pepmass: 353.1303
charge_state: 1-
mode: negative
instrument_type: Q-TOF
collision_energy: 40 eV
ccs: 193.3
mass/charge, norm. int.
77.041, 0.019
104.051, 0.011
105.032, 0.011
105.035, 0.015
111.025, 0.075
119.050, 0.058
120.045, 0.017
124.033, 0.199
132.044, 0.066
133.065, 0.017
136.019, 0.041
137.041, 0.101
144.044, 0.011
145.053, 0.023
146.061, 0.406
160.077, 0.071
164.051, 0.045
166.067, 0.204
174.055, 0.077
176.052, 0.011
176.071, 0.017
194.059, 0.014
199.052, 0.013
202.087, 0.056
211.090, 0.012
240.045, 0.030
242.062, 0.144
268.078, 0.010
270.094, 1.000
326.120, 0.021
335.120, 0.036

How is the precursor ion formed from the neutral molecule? [M-H]-
Which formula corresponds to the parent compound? C20H19FN2O3
Which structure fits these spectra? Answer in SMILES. O=C(NC1CC1)c1ccc(C(=O)N2CCOc3ccc(F)cc3C2)cc1
Which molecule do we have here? N-cyclopropyl-4-(7-fluoro-2,3,4,5-tetrahydro-1,4-benzoxazepine-4-carbonyl)benzamide
